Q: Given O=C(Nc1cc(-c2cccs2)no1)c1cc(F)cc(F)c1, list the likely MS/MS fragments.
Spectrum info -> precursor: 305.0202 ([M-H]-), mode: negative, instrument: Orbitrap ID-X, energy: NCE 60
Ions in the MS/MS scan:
41.9980 100
138.0153 79
120.0248 64
132.0248 54
196.0205 50
152.0309 50
113.0203 41
194.0286 35
72.9925 30
164.0042 27
93.0140 22
112.0185 20
